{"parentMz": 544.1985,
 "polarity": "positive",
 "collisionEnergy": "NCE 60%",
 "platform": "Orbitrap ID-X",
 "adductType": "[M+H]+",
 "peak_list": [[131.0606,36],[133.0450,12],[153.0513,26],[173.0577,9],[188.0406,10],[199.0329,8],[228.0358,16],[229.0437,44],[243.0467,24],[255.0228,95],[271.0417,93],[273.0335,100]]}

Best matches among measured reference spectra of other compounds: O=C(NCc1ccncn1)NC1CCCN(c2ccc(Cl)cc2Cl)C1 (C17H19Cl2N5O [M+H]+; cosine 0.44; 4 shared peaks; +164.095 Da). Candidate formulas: C27H28F3N5O2S (-0.7 ppm), C15H37ClF2N9O2PS2 (+1.2 ppm), C23H40Cl2NO7P (-1.3 ppm), C20H31F6NO9 (+1.7 ppm), C28H29F3N3O3P (+2.5 ppm); 222 CHNOPSFCl formulas within 5 ppm. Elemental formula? C27H28F3N5O2S. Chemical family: Trifluoromethylbenzenes. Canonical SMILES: CC(Oc1cc(-n2cnc3ccc(CN4CCN(C)CC4)cc32)sc1C(N)=O)c1ccccc1C(F)(F)F.
